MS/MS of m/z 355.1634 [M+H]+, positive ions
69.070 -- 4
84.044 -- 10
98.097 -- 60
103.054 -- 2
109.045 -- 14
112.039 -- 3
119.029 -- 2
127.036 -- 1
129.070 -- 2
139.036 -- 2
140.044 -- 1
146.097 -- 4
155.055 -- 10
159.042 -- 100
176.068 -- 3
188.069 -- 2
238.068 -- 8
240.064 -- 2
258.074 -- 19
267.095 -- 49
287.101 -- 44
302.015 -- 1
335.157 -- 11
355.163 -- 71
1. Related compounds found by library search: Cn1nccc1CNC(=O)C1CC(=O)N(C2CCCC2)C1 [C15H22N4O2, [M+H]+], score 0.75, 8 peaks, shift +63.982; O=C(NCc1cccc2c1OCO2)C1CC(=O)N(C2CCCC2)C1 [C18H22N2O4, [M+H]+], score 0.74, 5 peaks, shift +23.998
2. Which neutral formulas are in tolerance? C11H21F3N8S (-0.2 ppm), C18H21F3N2O2 (+1.7 ppm), C8H22F4N8OS (-3.4 ppm), C9H23FN10S2 (+8.1 ppm); 67 CHNOPSFCl formulas within 10 ppm
3. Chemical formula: C18H21F3N2O2
4. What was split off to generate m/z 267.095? C5H9F
5. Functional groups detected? amide, lactam, benzene ring, trifluoromethyl
6. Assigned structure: O=C(NCc1ccc(C(F)(F)F)cc1)C1CC(=O)N(C2CCCC2)C1
7. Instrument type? Bruker timsTOF Pro 2
8. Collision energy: stepped 20/40/60 eV
9. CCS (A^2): 183.7
